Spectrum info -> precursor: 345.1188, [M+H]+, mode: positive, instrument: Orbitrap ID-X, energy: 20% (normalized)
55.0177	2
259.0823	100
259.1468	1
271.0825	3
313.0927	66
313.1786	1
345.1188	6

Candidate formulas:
C14H18F2N4O2S (-1.0 ppm), C16H16N4O5 (-1.6 ppm), C9H21FN6O3S2 (+4.3 ppm); 38 CHNOPSFCl formulas within 5 ppm
Empirical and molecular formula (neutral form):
C16H16N4O5
Ion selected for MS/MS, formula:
C16H17N4O5+
Exercise: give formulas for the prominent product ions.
313.0927 C15H13N4O4+, 271.0825 C13H11N4O3+, 259.0823 C12H11N4O3+
Predicted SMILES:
COC(=O)CCn1nc2c(=O)n(-c3ccc(OC)cc3)ccn2c1=O
